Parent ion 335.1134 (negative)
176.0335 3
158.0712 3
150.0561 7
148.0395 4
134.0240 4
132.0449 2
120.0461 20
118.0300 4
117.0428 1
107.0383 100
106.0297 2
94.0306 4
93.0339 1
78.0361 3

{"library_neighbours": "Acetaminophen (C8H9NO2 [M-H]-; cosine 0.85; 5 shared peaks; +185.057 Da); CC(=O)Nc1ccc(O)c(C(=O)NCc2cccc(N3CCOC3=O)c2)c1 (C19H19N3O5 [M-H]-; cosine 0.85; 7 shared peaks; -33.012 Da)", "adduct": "[M-H]-", "formula": "C18H16N4O3", "name": "5-acetamido-2-hydroxy-N-(1-phenyl-1H-pyrazol-3-yl)benzamide", "smiles": "CC(=O)Nc1ccc(O)c(C(=O)Nc2ccn(-c3ccccc3)n2)c1", "instrument": "Bruker timsTOF Pro 2", "collision_energy": "60 eV", "ccs": "188.5"}
